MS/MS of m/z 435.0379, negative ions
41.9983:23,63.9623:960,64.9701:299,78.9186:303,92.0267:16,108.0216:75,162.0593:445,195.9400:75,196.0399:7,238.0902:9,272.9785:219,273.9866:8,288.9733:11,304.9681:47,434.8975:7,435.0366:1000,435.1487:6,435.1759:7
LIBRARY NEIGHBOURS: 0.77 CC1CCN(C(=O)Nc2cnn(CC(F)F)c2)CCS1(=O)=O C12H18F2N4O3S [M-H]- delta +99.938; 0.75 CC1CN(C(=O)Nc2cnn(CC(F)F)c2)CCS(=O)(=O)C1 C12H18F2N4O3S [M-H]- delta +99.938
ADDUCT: [M-H]-
FORMULA: C19H21BrN2O3S
GROUPS: amide, sulfonamide, benzene ring, aryl bromide
SMILES: c1(Br)cccc(NC(=O)c2cccc(S(=O)(=O)N3CCCCCC3)c2)c1
NAME: AK-7
INSTRUMENT: Orbitrap ID-X, MSn scans merged into one pseudo-MS2
COLLISION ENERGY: stepped or merged NCE 20/40/45/60
